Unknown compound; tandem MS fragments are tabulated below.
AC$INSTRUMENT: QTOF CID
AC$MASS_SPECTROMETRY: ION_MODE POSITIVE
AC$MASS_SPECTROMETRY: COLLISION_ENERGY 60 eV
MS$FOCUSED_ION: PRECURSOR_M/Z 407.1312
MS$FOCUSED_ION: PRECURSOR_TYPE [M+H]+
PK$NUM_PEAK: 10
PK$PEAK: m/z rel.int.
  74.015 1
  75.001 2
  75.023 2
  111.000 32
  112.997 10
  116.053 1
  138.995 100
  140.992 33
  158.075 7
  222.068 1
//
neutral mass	406.1230
precursor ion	C19H24ClN4O2S+
fragments	158.075 C6H12N3S+, 138.995 C7H4ClO+, 111.000 C6H4Cl+
formula	C19H23ClN4O2S
rdbe	10
groups	amide; benzene ring; piperidine; aryl chloride
smiles	CC(C)Cc1nnc(NC(=O)C2CCCN(C(=O)c3ccc(Cl)cc3)C2)s1
name	1-(4-chlorobenzoyl)-N-[5-(2-methylpropyl)-1,3,4-thiadiazol-2-yl]piperidine-3-carboxamide
